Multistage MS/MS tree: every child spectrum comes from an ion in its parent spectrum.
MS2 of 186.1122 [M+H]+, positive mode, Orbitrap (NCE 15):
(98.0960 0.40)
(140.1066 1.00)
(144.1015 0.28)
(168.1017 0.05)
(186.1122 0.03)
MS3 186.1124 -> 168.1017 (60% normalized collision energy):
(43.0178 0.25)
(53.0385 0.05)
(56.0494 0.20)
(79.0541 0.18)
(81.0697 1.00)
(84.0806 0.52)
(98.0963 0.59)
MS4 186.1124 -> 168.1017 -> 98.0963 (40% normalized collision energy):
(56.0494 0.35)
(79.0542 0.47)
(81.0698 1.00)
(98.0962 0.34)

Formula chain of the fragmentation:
C9H16NO3+ -(H2O)-> C9H14NO2+ -(C3H2O2)-> C6H12N+
Which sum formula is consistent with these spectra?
C9H15NO3
Tentative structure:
CC(=O)NC(C(=O)O)C1CCCC1
Record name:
2-acetamido-2-cyclopentylacetic acid
